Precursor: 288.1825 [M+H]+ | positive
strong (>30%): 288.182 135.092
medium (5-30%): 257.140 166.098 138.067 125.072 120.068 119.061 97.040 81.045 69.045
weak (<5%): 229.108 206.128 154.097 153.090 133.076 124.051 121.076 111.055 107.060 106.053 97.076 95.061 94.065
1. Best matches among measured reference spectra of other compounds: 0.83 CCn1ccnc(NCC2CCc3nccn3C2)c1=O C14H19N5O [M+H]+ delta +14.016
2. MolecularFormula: C15H21N5O
3. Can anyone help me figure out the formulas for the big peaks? 257.140 C14H17N4O+, 166.098 C8H12N3O+, 135.092 C8H11N2+, 125.072 C6H9N2O+, 119.061 C7H7N2+
4. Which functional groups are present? imidazole
5. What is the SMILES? CCn1ccnc(N(C)CC2CCc3nccn3C2)c1=O
6. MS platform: Bruker timsTOF Pro 2
7. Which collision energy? stepped 20/40/60 eV
8. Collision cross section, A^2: 165.8
